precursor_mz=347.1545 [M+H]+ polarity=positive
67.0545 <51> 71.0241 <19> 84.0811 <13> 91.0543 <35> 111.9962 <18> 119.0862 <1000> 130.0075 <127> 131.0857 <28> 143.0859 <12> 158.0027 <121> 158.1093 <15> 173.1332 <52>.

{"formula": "C17H22N4O2S", "precursor_ion": "C17H23N4O2S+", "groups": "amide; thioether; benzene ring", "smiles": "Cc1ccc(C2(CNC(=O)CSc3n[nH]c(=O)[nH]3)CCC2)cc1C", "instrument": "Bruker timsTOF Pro 2", "collision_energy": "40 eV", "ccs": "189.1"}
